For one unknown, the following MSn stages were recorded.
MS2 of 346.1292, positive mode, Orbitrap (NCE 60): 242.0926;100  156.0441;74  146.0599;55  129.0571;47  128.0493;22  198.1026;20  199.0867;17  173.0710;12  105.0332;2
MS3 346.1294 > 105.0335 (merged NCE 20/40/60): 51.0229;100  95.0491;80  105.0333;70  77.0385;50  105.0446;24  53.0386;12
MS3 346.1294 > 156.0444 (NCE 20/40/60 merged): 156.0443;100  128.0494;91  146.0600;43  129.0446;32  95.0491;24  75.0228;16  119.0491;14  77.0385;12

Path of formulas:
C19H16N5O2+ -(C9H10N4O)-> C10H6NO+
Adduct: [M+H]+
Formula: C19H15N5O2
Smiles: O=C(NCCn1nnc2ccccc2c1=O)c1ccc2ncccc2c1
